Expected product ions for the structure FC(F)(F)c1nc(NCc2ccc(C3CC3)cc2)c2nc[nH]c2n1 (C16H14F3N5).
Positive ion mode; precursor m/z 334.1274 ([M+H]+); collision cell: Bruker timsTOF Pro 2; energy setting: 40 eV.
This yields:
mz 131.0858 abund 100; mz 91.0544 abund 28; mz 116.0623 abund 17
mz 129.0703 abund 8; mz 115.0548 abund 6; mz 103.0540 abund 2
